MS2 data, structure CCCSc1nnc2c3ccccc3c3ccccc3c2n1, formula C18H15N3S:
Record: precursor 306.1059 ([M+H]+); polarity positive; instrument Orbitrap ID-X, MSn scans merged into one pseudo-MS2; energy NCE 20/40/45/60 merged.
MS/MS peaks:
over 30%: 205.076 / 264.059 [C15H10N3S+] / 306.106 [C18H16N3S+]
5 to 30%: 151.054 / 169.065 / 177.057 / 178.065 / 179.060 / 206.084 / 232.087 [C15H10N3+]
up to 5%: 77.039 [C6H5+] / 150.046 / 180.081 / 201.057 / 237.048
